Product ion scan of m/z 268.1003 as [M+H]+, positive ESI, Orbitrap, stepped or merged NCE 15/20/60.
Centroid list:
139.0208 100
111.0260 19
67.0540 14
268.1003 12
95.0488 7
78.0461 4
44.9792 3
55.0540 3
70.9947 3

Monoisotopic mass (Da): 267.0929
What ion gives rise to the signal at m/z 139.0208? C7H7OS+
Neutral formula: C13H17NO3S
What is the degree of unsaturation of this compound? 6
Which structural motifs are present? carboxylic acid; amide; thiophene
Proposed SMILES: Cc1cc(C(=O)N(CC(=O)O)CC2CC2)c(C)s1
